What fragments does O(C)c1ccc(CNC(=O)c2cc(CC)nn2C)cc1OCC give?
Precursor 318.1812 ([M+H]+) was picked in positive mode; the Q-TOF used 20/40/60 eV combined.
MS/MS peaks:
77.039 0.02
79.055 0.02
83.061 0.06
91.054 0.02
94.042 0.19
107.049 0.03
109.065 0.03
111.092 0.09
122.037 0.26
135.045 0.04
137.060 0.77
154.098 0.04
165.092 0.60
290.149 0.03
318.182 1.00
